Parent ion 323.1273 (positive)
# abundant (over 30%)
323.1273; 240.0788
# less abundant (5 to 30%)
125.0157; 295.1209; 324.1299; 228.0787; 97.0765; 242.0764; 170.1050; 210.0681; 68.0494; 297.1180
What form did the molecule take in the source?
[M+H]+
What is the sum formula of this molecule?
C15H19ClN4O2
What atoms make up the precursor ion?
C15H20ClN4O2+
Which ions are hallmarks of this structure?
125.0157 = chlorobenzyl
double_bond_equivalents:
8
Connectivity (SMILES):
n1nc(CN(CCCC(=O)O)Cc2ccccc2Cl)cn1C
Which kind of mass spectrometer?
Bruker timsTOF Pro 2
Collision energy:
20 eV
Collision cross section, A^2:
170.1
